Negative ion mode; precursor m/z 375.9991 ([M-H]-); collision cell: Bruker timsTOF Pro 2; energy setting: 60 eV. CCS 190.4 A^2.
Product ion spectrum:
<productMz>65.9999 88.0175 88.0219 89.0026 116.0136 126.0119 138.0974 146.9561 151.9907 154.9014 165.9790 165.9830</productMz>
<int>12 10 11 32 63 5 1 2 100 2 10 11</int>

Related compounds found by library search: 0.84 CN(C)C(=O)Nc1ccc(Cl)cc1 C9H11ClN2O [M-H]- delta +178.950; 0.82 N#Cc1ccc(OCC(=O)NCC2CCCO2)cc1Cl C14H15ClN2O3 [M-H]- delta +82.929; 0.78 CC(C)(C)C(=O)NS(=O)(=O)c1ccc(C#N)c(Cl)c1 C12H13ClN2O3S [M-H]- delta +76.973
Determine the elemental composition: C16H12ClN3O2S2
Proposed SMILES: CNC(=O)c1ccc(NC(=O)c2cnc(-c3ccsc3)s2)c(Cl)c1
